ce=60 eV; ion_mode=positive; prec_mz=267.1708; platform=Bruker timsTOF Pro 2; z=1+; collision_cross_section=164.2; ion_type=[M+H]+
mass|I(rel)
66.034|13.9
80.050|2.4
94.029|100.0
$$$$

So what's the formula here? C14H22N2O3
Annotate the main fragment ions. 94.029 C5H4NO+; 66.034 C4H4N+
Equivalents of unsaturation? 5
Propose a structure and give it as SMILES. CC(C)n1cccc1C(=O)NCC1(O)CCOCC1
So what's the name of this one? N-[(4-hydroxyoxan-4-yl)methyl]-1-(propan-2-yl)-1H-pyrrole-2-carboxamide
